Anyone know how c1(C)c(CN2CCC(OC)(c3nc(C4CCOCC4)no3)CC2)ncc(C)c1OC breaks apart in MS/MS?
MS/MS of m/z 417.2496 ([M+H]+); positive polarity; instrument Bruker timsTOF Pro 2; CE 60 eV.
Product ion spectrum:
+++ (>30%):
120.081,150.092,93.070,179.118
++ (5-30%):
77.039,91.054,123.056,136.077,138.092
+ (<5%):
110.060,126.092
CCS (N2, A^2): 213.4
